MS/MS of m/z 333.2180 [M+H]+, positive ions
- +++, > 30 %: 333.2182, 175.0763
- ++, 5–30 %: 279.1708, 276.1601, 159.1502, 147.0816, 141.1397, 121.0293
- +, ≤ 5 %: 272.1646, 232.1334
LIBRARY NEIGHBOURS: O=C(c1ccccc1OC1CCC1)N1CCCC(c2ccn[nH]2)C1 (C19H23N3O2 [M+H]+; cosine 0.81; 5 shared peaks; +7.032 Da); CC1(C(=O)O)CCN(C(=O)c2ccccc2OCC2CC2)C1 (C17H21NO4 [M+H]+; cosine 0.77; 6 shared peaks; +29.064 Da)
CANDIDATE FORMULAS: C16H29FN2O4 (-1.2 ppm), C19H28N2O3 (+2.2 ppm), C17H33O4P (-2.8 ppm), C14H29ClN6O (+4.8 ppm), C17H25FN6 (-5.3 ppm); 19 CHNOPSFCl formulas within 10 ppm
FORMULA: C19H28N2O3
FRAGMENTS: 279.1708 C15H23N2O3+; 175.0763 C11H11O2+; 159.1502 C8H19N2O+
SMILES: CC1CN(C(=O)c2ccccc2OC2CCC2)CC(C)N1CCO
INSTRUMENT: Bruker timsTOF Pro 2
COLLISION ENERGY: 20 eV
CCS: 182.1
